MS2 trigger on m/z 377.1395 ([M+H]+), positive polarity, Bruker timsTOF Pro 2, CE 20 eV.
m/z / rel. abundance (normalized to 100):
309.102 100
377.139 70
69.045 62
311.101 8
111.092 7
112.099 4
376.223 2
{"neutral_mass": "376.1318", "precursor_ion": "C16H21N6O3S+", "fragments": "309.102 C13H17N4O3S+, 112.099 C6H12N2+, 111.092 C6H11N2+, 69.045 C3H5N2+", "formula": "C16H20N6O3S", "rdbe": "10", "smiles": "CCN1CCN(S(=O)(=O)c2cnc3onc(C)c3c2)CC1c1ncc[nH]1"}
